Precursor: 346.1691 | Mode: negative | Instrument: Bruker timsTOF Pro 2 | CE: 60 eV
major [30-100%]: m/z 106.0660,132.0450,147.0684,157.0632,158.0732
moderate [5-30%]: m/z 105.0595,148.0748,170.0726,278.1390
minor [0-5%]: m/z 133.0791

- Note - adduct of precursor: [M-H]-
- What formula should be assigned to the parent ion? C20H20N5O-
- Neutral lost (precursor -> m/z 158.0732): C11H12N2O
- Proposed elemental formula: C20H21N5O
- Best-matching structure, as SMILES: CC(=O)Nc1cccc(CN2CCn3c(nnc3-c3ccccc3)C2)c1
- Name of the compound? N-[3-({3-phenyl-5H,6H,7H,8H-[1,2,4]triazolo[4,3-a]pyrazin-7-yl}methyl)phenyl]acetamide
